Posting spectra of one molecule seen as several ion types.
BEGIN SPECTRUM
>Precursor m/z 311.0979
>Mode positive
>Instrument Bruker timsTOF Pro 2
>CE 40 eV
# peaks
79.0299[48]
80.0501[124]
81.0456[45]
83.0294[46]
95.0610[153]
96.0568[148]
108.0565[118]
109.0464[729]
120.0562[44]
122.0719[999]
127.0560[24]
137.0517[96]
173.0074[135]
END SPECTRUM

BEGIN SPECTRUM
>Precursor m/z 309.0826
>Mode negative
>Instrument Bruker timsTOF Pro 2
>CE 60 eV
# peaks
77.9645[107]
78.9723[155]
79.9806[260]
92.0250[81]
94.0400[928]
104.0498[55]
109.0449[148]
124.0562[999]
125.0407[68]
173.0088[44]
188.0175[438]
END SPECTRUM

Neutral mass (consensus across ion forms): 310.0906 from 311.0979 as [M+H]+, 310.0899 from 309.0826 as [M-H]-
Question: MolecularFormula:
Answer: C13H15FN4O2S
Question: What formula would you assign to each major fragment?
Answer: from the [M-H]- precursor, 94.0400 C4H4N3-, 92.0250 C4H2N3-, 79.9806 H2NO2S-, 78.9723 HNO2S-, 77.9645 NO2S-
Question: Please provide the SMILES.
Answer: O=S(=O)(NCCNc1ncccn1)c1ccc(F)c(C)c1
